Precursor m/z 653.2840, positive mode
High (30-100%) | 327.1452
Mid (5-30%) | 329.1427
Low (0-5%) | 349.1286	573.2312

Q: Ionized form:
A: [2M+H]+
Q: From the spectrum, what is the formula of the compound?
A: C17H18N4O3
Q: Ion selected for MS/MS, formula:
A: C34H37N8O6+
Q: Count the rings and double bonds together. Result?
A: 11
Q: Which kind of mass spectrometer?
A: Bruker timsTOF Pro 2
Q: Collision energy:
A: 20 eV
Q: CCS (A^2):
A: 238.0
